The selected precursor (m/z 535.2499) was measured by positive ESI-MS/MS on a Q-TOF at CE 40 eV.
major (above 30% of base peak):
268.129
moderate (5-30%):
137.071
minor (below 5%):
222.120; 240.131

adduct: [2M+H]+
formula: C12H17N3O4
rdbe: 6
smiles: Cc1nn(C)c(C)c1C(=O)N1CCOC(C(=O)O)C1
